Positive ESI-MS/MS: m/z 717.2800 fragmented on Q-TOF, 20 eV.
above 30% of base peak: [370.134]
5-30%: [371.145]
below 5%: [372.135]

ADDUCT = [2M+Na]+
NEUTRAL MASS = 347.1445
FORMULA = C18H19F2N3O2
